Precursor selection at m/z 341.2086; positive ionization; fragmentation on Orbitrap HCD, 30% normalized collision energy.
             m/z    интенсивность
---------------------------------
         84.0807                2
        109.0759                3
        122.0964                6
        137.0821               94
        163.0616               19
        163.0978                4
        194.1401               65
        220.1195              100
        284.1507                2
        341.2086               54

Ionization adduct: [M+H]+
m/z 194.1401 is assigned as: C9H16N5+
Determine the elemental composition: C18H24N6O
Proposed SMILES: CCc1ccccc1NC(=O)Nc1cc(N2CCN(C)CC2)ncn1
